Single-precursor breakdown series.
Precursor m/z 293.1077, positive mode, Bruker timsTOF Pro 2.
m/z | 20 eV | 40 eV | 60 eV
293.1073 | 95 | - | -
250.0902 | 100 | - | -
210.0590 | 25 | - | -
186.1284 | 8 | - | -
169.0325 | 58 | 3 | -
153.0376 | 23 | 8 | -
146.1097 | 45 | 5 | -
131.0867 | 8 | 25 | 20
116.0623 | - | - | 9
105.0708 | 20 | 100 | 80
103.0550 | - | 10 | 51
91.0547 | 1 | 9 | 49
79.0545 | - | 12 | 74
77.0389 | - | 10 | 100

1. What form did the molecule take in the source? [M+H]+
2. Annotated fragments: 169.0325 C8H9O2S+; 153.0376 C8H9OS+; 105.0708 C8H9+; 103.0550 C8H7+; 91.0547 C7H7+; 77.0389 C6H5+
3. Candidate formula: C13H16N4O2S
4. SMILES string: Cc1cc(S(=O)(=O)Cc2nnnn2C2CC2)ccc1C
